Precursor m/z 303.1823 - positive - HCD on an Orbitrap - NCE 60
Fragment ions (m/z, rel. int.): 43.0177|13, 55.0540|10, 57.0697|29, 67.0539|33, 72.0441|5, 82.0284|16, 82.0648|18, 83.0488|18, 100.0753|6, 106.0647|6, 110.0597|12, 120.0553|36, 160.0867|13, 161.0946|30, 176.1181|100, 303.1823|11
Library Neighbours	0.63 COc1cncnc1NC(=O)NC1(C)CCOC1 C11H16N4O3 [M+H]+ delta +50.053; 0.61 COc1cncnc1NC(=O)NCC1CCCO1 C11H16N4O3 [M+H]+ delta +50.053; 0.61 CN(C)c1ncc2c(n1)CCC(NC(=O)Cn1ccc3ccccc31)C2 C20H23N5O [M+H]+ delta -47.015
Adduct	[M+H]+
Formula	C16H22N4O2
Diagnostic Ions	57.0697 = butyl cation
Smiles	C1CCC(CNC(=O)c2ccc3nc(C(C)(C)C)cn3n2)O1
Name	2-tert-butyl-N-[(oxolan-2-yl)methyl]imidazo[1,2-b]pyridazine-6-carboxamide
